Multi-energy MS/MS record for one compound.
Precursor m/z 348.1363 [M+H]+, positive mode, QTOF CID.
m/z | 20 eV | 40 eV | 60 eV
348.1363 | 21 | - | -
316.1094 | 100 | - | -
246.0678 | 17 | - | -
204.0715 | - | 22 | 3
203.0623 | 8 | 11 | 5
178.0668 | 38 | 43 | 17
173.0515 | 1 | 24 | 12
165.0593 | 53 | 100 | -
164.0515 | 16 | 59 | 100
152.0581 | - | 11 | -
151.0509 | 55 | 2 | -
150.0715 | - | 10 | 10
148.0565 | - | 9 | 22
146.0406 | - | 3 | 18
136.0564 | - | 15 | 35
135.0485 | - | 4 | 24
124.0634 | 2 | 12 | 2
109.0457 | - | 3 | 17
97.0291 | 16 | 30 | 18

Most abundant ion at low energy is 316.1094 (C16H15FN3O3+); at high energy it is 164.0515 (C9H7FNO+).
Question: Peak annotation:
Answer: 316.1094 C16H15FN3O3+; 246.0678 C12H9FN3O2+; 178.0668 C10H9FNO+; 165.0593 C9H8FNO+; 164.0515 C9H7FNO+; 152.0581 C7H8N2O2+; 150.0715 C9H9FN+; 148.0565 C9H7FN+
Question: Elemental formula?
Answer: C17H18FN3O4
Question: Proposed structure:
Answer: COC1(c2nnc(COc3ccc4[nH]c(C)cc4c3F)o2)CCOC1
Question: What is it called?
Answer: 4-fluoro-5-{[5-(3-methoxyoxolan-3-yl)-1,3,4-oxadiazol-2-yl]methoxy}-2-methyl-1H-indole
